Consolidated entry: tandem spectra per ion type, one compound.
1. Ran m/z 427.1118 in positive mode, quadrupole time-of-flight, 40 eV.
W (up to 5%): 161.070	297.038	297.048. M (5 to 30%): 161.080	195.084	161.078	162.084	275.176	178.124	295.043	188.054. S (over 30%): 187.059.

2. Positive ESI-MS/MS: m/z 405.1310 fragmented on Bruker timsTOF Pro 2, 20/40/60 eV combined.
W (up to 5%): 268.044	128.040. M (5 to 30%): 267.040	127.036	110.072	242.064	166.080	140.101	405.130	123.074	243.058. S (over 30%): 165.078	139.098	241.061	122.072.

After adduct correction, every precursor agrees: 404.1226 from 427.1118 as [M+Na]+, 404.1237 from 405.1310 as [M+H]+.
Neutral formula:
C18H18F2N6OS
Which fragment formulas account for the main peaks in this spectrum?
from the [M+H]+ precursor, 267.040 C12H9F2N2OS+; 241.061 C11H11F2N2S+; 165.078 C7H9N4O+; 139.098 C6H11N4+; 122.072 C6H8N3+
Candidate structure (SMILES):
Cc1nc(NC(=O)NCc2nnc3n2CCC3)sc1Cc1ccc(F)cc1F
